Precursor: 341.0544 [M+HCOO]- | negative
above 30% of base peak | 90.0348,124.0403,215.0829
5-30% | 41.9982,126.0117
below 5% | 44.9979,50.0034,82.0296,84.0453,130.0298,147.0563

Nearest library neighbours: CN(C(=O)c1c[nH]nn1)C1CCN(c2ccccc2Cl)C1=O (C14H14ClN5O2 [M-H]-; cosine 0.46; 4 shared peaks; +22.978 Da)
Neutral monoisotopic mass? 296.0564
Top-ranked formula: C13H13ClN2O4
Note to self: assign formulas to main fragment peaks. 215.0829 C12H11N2O2-; 126.0117 C6H5ClN-; 124.0403 C6H6NO2-; 90.0348 C6H4N-; 41.9982 CNO-
Connectivity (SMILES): O=C(CNC(=O)C1CC1)Nc1ccc(Cl)c(C(=O)O)c1
Instrument: Orbitrap ID-X
Which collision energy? 60% (normalized)
